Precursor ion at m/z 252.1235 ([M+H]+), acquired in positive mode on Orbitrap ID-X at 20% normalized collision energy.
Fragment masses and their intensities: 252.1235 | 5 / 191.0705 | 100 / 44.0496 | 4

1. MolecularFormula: C13H17NO4
2. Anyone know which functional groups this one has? amide; phenol; alcohol; methoxy; benzene ring
3. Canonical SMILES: C=CCc1cc(OC)c(O)c(C(=O)NCCO)c1
4. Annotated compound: Alibendol
